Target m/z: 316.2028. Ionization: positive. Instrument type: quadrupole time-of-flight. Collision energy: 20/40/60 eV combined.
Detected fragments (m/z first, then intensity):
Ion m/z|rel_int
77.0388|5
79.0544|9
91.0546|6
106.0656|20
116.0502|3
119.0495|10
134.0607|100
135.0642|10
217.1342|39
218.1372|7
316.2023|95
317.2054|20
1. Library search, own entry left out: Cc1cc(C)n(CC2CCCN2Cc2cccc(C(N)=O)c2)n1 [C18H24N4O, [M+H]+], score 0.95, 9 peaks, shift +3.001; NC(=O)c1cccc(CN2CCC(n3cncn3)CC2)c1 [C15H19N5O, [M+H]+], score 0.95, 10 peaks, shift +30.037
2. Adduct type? [M+H]+
3. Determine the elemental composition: C18H25N3O2
4. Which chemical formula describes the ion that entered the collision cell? C18H26N3O2+
5. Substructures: amide; lactam; tertiary amine; benzene ring; piperidine
6. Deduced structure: C1CCC(N2CCCCC2=O)CN1Cc1cccc(C(N)=O)c1
